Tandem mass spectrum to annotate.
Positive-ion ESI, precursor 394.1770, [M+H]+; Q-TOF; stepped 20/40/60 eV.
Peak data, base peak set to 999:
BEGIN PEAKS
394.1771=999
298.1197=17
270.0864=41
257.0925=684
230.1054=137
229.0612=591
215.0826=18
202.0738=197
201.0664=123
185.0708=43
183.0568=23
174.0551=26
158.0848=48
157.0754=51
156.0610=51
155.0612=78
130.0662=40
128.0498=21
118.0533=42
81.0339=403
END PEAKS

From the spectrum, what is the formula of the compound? C22H23N3O4. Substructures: ester; amide; benzene ring; furan; pyrazole. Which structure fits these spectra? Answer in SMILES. CCOC(=O)c1cnn(-c2ccc(C(=O)N(Cc3ccco3)C3CC3)cc2)c1C.
